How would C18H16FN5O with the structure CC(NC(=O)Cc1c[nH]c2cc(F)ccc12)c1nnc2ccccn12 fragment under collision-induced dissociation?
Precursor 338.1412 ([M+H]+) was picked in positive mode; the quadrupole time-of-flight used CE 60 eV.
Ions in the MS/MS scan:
# Low abundance (<5%)
117.0575, 146.0405, 179.0372
# Less abundant (5-30%)
66.0343, 78.0343, 101.0390, 128.0501, 146.0717
# Abundant (>30%)
93.0451, 120.0560, 148.0564
